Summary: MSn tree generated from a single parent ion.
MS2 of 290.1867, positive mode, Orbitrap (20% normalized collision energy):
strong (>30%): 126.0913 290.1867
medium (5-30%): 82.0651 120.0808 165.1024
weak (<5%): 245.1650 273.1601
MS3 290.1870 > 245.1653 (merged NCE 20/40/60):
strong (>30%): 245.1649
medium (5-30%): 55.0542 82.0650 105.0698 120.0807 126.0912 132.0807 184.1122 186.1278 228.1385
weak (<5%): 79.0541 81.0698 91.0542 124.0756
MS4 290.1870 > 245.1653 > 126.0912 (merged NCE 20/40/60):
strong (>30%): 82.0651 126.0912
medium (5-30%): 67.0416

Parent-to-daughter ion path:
C16H24N3O2+ -(CH3NO)-> C15H21N2O+ -(C8H9N)-> C7H12NO+
1. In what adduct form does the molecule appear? [M+H]+
2. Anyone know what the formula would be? C16H23N3O2
3. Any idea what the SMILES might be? NC(=O)C(Cc1ccccc1)NC(=O)CCC1CCNC1
